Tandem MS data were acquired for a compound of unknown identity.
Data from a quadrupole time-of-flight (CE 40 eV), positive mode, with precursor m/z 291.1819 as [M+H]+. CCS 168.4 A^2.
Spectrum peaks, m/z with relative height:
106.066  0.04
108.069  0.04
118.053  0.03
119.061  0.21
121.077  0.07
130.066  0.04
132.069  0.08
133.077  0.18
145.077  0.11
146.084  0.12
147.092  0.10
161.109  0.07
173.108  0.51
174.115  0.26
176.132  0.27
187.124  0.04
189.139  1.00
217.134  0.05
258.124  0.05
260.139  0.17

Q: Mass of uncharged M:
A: 290.1743
Q: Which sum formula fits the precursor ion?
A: C15H23N4O2+
Q: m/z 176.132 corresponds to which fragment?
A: C11H16N2+
Q: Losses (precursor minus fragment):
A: CH5N (methylamine) to 260.139
Q: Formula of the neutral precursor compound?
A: C15H22N4O2
Q: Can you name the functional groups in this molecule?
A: amide, imide, aniline nitrogen, urea, benzene ring, piperidine
Q: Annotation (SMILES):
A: CNC(=O)NC(=O)CNc1ccccc1N1CCCCC1
